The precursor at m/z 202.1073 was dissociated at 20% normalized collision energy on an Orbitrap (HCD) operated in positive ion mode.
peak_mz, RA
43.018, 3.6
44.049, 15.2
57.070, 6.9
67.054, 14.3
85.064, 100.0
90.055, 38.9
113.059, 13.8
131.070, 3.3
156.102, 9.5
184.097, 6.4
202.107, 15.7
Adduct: [M+H]+
Formula: C9H15NO4
Diagnostic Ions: 57.070 = butyl cation
Smiles: CC(NC(=O)C1CCOCC1)C(=O)O
Name: 2-(oxan-4-ylformamido)propanoic acid
